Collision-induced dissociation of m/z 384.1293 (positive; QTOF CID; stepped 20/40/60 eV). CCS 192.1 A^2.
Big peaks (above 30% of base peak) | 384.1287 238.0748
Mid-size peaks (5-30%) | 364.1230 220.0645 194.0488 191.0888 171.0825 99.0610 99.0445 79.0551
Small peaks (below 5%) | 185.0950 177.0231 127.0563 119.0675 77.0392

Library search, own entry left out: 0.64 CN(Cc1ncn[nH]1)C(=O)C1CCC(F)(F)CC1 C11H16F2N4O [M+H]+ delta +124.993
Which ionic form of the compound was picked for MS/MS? [M+H]+
Formulas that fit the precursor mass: C19H24ClFNO2P (+0.8 ppm), C18H20ClF2N3O2 (+2.1 ppm), C19H21N5S2 (-4.7 ppm), C11H25F3N3O4PS (-9.2 ppm); 120 CHNOPSFCl formulas within 10 ppm
Molecular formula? C18H20ClF2N3O2
Give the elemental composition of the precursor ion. C18H21ClF2N3O2+
In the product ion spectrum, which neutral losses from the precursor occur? FH (hydrogen fluoride) to 364.1230
What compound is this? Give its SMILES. O=C(Nc1cc(-c2ccc(Cl)cc2)nn1CCO)C1CCC(F)(F)CC1
